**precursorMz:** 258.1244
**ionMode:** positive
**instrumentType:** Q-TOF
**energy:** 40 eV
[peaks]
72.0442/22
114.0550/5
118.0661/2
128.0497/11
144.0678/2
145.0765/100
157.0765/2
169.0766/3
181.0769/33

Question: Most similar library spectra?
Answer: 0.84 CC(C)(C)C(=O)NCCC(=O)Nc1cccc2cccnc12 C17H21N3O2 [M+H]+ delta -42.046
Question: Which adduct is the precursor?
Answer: [M+H]+
Question: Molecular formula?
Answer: C14H15N3O2
Question: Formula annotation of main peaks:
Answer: 181.0769 C12H9N2+; 145.0765 C9H9N2+; 128.0497 C9H6N+; 114.0550 C5H8NO2+; 72.0442 C3H6NO+
Question: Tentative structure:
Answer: CC(=O)NCCC(=O)Nc1cccc2cccnc12
Question: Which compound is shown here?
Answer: 3-acetamido-N-(quinolin-8-yl)propanamide
